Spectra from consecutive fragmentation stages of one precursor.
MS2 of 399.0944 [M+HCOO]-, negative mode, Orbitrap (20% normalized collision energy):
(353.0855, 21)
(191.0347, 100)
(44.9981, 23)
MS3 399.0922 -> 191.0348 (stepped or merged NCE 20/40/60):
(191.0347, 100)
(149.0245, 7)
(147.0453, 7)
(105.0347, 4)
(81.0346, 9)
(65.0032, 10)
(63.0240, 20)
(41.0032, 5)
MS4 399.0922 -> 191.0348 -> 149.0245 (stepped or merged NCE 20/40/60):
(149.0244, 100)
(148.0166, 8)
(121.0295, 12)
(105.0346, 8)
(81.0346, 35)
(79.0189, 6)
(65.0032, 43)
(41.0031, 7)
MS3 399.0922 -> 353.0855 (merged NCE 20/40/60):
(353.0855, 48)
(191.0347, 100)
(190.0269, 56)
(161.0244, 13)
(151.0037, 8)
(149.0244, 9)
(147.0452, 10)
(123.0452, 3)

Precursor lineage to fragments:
C17H19O11- -(C7H12O7)-> C10H7O4- -(C2H2O)-> C8H5O3-
C17H19O11- -(CH2O2)-> C16H17O9-
Which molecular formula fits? C16H18O9
Biosynthetic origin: Polyketides > Chromanes > Chromones
Annotation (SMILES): Cc1cc(=O)c2c(O)cc(OC3OC(CO)C(O)C(O)C3O)cc2o1
What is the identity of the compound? Undulatoside A
Which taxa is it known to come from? Sinoadina racemosa, Pancratium biflorum, among others
